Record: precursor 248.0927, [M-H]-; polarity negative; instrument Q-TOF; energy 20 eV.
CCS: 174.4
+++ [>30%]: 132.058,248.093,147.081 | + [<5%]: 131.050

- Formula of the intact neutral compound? C13H15NO4
- Peak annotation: 147.081 C10H11O-; 132.058 C9H8O-
- Structure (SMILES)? COc1ccc(C2C(C(=O)O)CC(=O)N2C)cc1
